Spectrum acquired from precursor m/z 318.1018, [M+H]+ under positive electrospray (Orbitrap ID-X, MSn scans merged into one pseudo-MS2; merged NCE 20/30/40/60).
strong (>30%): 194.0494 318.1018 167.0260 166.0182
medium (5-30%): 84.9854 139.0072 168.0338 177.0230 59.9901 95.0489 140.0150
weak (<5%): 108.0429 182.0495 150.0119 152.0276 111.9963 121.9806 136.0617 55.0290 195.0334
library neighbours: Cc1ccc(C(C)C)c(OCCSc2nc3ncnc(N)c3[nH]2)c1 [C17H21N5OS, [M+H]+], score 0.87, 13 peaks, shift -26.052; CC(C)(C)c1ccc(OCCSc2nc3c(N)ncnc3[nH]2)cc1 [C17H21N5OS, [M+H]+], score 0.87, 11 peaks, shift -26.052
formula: C14H15N5O2S
precursor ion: C14H16N5O2S+
fragments: 194.0494 C7H8N5S+, 182.0495 C6H8N5S+, 177.0230 C7H5N4S+, 168.0338 C5H6N5S+, 167.0260 C5H5N5S+, 166.0182 C5H4N5S+, 150.0119 C6H4N3S+, 95.0489 C6H7O+
diagnostic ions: 136.0617 = protonated adenine
class: Imidazopyrimidines
smiles: COc1ccccc1OCCSc1nc2ncnc(N)c2[nH]1
